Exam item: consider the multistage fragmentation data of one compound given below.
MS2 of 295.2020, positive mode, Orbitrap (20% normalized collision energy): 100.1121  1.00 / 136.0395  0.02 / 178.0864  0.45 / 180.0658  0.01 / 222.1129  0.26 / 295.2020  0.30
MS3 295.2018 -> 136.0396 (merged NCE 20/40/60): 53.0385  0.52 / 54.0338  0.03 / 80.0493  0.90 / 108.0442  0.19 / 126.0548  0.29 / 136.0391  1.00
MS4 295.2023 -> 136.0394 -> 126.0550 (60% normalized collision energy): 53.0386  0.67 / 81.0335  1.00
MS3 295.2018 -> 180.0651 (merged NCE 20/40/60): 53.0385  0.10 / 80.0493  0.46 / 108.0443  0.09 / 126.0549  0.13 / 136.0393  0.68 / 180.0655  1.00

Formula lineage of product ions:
C16H27N2O3+ -(C9H21NO)-> C7H6NO2+
C16H27N2O3+ -(C7H17N)-> C9H10NO3+
1. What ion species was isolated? [M+H]+
2. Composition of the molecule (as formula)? C16H26N2O3
3. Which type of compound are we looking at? Benzenoids > Benzene and substituted derivatives > Benzoic acids and derivatives
4. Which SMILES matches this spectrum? CCCOc1ccc(C(=O)OCCN(CC)CC)cc1N
5. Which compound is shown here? proparacaine
